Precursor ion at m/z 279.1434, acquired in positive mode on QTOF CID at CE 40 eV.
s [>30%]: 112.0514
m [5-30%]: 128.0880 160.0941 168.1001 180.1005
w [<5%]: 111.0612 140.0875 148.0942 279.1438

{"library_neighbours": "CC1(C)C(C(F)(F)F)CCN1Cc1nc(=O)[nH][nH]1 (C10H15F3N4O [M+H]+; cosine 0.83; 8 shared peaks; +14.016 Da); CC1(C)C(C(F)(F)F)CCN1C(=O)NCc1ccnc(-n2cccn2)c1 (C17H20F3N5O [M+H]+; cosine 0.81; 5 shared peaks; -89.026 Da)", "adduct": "[M+H]+", "neutral_mass": "278.1354", "candidate_formulas": "C11H17F3N4O (+2.4 ppm), C9H14N10O (+3.3 ppm), C11H20F2N4S (-5.6 ppm); 14 CHNOPSFCl formulas within 10 ppm", "formula": "C11H17F3N4O", "fragments": "180.1005 C8H13F3N+; 128.0880 C7H11FN+; 112.0514 C4H6N3O+", "smiles": "Cn1nc(CN2CCC(C(F)(F)F)C2(C)C)[nH]c1=O", "name": "3-{[2,2-dimethyl-3-(trifluoromethyl)pyrrolidin-1-yl]methyl}-1-methyl-4,5-dihydro-1H-1,2,4-triazol-5-one"}
